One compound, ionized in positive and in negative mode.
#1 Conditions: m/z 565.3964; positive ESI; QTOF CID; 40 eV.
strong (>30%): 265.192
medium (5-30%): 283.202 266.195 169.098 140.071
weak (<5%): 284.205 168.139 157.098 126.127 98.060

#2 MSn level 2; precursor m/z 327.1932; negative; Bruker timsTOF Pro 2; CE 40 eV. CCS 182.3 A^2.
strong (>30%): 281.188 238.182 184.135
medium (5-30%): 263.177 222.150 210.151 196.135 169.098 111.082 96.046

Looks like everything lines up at 282.1946 from 565.3964 as [2M+H]+; 282.1950 from 327.1932 as [M+HCOO]- neutral.
Neutral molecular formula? C15H26N2O3. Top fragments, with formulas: from the [2M+H]+ precursor, 283.202 C15H27N2O3+; 265.192 C15H25N2O2+; 169.098 C8H13N2O2+; 157.098 C7H13N2O2+; 140.071 C7H10NO2+. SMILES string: CC1(C)CCCC1(O)CNC(=O)CC1CCCC(=O)N1. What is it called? N-[(1-hydroxy-2,2-dimethylcyclopentyl)methyl]-2-(6-oxopiperidin-2-yl)acetamide.
